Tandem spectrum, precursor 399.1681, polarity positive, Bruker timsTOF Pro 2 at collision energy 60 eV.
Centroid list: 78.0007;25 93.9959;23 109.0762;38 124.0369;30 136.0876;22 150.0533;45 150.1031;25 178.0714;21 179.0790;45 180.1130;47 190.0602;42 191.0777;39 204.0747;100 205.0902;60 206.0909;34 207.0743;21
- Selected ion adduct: [M+H]+
- Proposed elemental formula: C15H25F3N4O3S
- Annotated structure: Cc1nn(CC(F)(F)F)c(C)c1C1COCCN1S(=O)(=O)N(C)C(C)C
